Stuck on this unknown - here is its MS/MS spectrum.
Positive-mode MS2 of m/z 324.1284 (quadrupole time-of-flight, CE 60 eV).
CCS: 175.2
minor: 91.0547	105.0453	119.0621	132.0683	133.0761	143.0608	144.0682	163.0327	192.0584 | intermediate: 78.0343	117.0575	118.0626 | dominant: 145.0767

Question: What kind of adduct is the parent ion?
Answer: [M+H]+
Question: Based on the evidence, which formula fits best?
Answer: C17H17N5S
Question: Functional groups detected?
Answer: aniline nitrogen, pyridine, thiophene, imidazole, pyrimidine
Question: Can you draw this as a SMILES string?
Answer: Cc1sc2ncnc(NCCc3cn4ccccc4n3)c2c1C
